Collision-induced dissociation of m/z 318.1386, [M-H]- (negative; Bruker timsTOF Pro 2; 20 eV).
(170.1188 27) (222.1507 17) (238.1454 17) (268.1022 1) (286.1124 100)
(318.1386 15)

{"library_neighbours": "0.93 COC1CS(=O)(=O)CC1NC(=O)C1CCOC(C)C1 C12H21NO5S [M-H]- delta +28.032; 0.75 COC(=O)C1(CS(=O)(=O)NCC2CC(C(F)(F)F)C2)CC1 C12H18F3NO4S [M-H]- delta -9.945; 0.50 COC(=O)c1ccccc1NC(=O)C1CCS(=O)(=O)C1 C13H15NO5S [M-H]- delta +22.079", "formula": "C14H25NO5S", "fragments": "286.1124 C13H20NO4S-; 238.1454 C13H20NO3-; 170.1188 C9H16NO2-", "rdbe": "3", "smiles": "COC1CS(=O)(=O)CC1NC(=O)C1CC(C)(C)OC1(C)C"}
